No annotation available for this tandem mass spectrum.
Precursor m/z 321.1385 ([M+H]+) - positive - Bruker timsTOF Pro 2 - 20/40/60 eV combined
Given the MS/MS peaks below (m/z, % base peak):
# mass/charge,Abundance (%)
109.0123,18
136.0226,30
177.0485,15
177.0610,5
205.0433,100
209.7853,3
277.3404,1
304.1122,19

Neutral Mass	320.1307
Precursor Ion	C15H21N4O2S+
Fragments	304.1122 C15H18N3O2S+, 205.0433 C10H9N2OS+, 177.0485 C9H9N2S+
Neutral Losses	H3N (ammonia) to 304.1122
Formula	C15H20N4O2S
Rdbe	8
Groups	amide; thiazole
Smiles	CCCN(CC(N)=O)C(=O)c1cc(-c2csc(C)n2)cn1C
Name	2-{1-[1-methyl-4-(2-methyl-1,3-thiazol-4-yl)-1H-pyrrol-2-yl]-N-propylformamido}acetamide
